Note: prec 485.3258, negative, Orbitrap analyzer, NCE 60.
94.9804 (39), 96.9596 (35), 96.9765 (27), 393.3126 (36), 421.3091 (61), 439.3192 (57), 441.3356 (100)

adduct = [M-H]-
formula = C30H46O5
fragments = 441.3356 C29H45O3-, 439.3192 C29H43O3-, 421.3091 C29H41O2-, 393.3126 C28H41O-
rdbe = 8
smiles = C=C(C)C1CCC2(C(=O)O)CCC3(C(=O)O)C(CCC4C5(C)CCC(O)C(C)(C)C5CCC43C)C12
reported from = Heteropanax fragrans
